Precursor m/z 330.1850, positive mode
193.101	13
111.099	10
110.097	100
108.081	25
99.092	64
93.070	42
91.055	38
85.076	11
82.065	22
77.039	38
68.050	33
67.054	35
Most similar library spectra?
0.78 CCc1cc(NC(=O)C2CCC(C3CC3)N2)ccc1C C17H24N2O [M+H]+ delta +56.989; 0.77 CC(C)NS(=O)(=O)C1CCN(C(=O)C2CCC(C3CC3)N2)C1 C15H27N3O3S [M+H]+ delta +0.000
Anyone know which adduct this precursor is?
[M+H]+
Mass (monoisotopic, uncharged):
329.1773
Provide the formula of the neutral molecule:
C15H27N3O3S
Looking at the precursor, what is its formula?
C15H28N3O3S+
Fragmentation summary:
110.097 C7H12N+, 108.081 C7H10N+, 99.092 C5H11N2+, 93.070 C7H9+, 91.055 C7H7+, 77.039 C6H5+, 68.050 C4H6N+, 67.054 C5H7+
What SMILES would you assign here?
CS(=O)(=O)CCN1CCN(C(=O)C2CCC(C3CC3)N2)CC1
Which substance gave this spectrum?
1-(5-cyclopropylpyrrolidine-2-carbonyl)-4-(2-methanesulfonylethyl)piperazine
Instrument:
Bruker timsTOF Pro 2
Energy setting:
60 eV
Collision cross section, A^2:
169.6
